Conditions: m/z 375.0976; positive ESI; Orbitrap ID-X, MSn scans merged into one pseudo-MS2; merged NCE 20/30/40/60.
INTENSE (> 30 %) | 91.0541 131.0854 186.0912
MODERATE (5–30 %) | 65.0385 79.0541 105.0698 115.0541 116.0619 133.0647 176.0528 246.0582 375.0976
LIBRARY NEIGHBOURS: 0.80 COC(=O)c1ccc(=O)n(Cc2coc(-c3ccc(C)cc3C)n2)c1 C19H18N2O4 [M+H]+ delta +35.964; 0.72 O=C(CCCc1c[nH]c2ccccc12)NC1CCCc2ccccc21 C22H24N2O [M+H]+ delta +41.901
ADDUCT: [M+H]+
CANDIDATE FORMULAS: C19H16F2N2O2S (+0.7 ppm), C14H14N8O3S (-1.7 ppm), C11H20F2N4O4S2 (+2.5 ppm); 79 CHNOPSFCl formulas within 5 ppm
FORMULA: C19H16F2N2O2S
FRAGMENTS: 246.0582 C13H12NO2S+, 105.0698 C8H9+, 91.0541 C7H7+
GROUPS: amide; thioether; benzene ring; aryl fluoride
SMILES: Cc1ccc(-c2cnc(SCC(=O)Nc3cc(F)ccc3F)o2)cc1C
